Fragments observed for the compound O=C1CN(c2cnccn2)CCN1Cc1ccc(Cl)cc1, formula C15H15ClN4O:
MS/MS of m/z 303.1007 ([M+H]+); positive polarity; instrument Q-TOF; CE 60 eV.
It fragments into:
#Mass	Height	annotation
69.046	2	C3H5N2+
80.038	15	C4H4N2+
81.046	35	C4H5N2+
89.039	20	C7H5+
93.045	4	C5H5N2+
94.053	3	C5H6N2+
95.061	8	C5H7N2+
99.000	11
107.061	6	C6H7N2+
108.056	20	C5H6N3+
120.056	10	C6H6N3+
122.072	6
125.016	100	C7H6Cl+
134.073	3
